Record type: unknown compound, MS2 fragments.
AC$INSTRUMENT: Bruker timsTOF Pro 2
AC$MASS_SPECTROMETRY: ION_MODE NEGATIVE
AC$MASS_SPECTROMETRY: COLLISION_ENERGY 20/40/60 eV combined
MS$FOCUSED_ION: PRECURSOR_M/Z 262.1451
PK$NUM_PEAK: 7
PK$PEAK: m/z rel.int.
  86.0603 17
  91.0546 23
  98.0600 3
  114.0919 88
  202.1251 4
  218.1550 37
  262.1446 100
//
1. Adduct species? [M-H]-
2. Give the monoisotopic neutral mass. 263.1521
3. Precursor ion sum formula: C15H20NO3-
4. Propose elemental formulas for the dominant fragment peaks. 218.1550 C14H20NO-; 202.1251 C13H16NO-; 114.0919 C6H12NO-; 91.0546 C7H7-; 86.0603 C4H8NO-
5. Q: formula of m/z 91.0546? C7H7-
6. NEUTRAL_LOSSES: CO2 (carbon dioxide) to 218.1550
7. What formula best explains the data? C15H21NO3
8. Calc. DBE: 6
9. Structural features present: carboxylic acid, amide, benzene ring
10. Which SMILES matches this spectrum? CCC(CC)C(=O)NCCc1cccc(C(=O)O)c1
